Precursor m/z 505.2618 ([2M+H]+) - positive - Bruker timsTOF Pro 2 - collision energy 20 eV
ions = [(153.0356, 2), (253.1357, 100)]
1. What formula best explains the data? C13H17FN2O2
